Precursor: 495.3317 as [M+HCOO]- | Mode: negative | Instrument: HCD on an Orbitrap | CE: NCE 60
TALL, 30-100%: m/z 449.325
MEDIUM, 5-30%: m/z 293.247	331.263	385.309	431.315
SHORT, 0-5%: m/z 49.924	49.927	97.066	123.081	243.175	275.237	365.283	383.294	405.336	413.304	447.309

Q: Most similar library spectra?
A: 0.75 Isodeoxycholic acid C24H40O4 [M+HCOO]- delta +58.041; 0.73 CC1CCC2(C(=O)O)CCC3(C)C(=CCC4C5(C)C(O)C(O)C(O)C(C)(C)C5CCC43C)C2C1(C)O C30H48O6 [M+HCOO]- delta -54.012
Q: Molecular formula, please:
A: C27H46O5
Q: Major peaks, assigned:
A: 449.325 C27H45O5-; 385.309 C26H41O2-; 331.263 C22H35O2-
Q: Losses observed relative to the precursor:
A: CH2O2 (formic acid from the adduct) to 449.325
Q: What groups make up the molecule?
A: carboxylic acid; alcohol; steroid-type tetracycle
Q: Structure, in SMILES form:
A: CCC1C(O)C2C(CC(O)C3(C)C(C(C)CC(C)C(=O)O)CCC23)C2(C)CCC(O)CC12
